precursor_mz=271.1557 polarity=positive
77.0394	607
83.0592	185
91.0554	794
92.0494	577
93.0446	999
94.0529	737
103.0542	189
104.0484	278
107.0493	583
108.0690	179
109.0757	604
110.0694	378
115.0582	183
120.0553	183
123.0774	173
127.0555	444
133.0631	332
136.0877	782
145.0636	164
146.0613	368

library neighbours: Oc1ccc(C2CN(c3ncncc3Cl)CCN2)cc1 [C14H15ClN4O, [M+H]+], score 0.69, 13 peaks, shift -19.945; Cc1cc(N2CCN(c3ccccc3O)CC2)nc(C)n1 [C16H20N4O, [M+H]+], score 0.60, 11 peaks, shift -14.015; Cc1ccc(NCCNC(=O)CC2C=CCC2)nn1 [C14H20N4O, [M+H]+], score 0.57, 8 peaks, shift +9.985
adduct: [M+H]+
candidate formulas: C15H18N4O (+1.3 ppm), C11H23FO6 (+2.1 ppm), C13H23N2O2P (-4.8 ppm), C12H24F2O2S (+7.1 ppm); 16 CHNOPSFCl formulas within 10 ppm
formula: C15H18N4O
smiles: Cc1cncnc1N1CCNC(c2ccc(O)cc2)C1
instrument: Bruker timsTOF Pro 2
collision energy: 60 eV
ccs: 166.7
